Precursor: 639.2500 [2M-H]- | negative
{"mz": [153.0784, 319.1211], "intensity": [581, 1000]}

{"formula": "C15H17FN4O3", "fragments": "319.1211 C15H16FN4O3-; 153.0784 C6H9N4O-", "smiles": "COc1ccc(F)cc1CC(=O)NC1CCOC1c1ncn[nH]1", "name": "2-(5-fluoro-2-methoxyphenyl)-N-[(2R,3S)-2-(1H-1,2,4-triazol-5-yl)oxolan-3-yl]acetamide", "instrument": "Bruker timsTOF Pro 2", "collision_energy": "40 eV", "ccs": "237.8"}
